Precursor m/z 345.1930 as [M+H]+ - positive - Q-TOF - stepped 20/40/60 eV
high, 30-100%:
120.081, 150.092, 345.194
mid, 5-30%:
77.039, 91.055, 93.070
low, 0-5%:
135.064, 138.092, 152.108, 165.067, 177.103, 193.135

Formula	C18H24N4O3
Fragments	150.092 C9H12NO+; 120.081 C8H10N+; 91.055 C7H7+; 77.039 C6H5+
Smiles	COc1c(C)cnc(CN2CC3COCC3(c3nnc(C)o3)C2)c1C
